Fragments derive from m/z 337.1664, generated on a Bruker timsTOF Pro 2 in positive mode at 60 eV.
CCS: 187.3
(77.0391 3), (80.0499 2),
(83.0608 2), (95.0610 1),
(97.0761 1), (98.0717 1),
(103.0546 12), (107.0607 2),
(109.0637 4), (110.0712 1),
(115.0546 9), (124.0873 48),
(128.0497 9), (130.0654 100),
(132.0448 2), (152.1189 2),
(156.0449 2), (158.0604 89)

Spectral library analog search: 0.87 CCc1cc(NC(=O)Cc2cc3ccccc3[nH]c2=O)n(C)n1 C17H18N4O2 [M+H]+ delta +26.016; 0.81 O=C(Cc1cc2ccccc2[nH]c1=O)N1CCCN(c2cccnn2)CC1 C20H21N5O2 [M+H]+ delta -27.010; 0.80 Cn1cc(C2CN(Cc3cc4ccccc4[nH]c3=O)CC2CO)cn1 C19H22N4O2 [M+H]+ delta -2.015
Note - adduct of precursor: [M+H]+
Q: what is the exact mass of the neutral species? 336.1586
Formulas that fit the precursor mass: C19H20N4O2 (+1.5 ppm), C11H25ClN8S (-6.0 ppm), C13H25ClN4O4 (+8.0 ppm); 44 CHNOPSFCl formulas within 10 ppm
What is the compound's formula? C19H20N4O2
Loss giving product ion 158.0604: C9H13N3O
Identify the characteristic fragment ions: 77.0391 = phenyl
Compound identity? N-(3-cyclobutyl-1-methyl-1H-pyrazol-5-yl)-2-(2-oxo-1,2-dihydroquinolin-3-yl)acetamide
Predicted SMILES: C(C(=O)Nc1cc(C2CCC2)nn1C)c1cc2ccccc2[nH]c1=O
